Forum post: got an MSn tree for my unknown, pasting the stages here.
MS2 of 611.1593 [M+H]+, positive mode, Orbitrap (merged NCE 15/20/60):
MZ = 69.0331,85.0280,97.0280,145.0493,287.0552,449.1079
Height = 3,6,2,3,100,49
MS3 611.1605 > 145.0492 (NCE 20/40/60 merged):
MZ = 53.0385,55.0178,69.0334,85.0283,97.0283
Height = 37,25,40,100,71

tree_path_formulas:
C27H31O16+ -(C21H22O12)-> C6H9O4+
formula: C27H30O16
np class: Shikimates and Phenylpropanoids; Flavonoids; Flavonols
name: Kaempferol 3,7-diglucoside
smiles: O=c1c(OC2OC(CO)C(O)C(O)C2O)c(-c2ccc(O)cc2)oc2cc(OC3OC(CO)C(O)C(O)C3O)cc(O)c12
reported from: Vicia faba, Trigonella foenum-graecum, Wisteria floribunda, among others
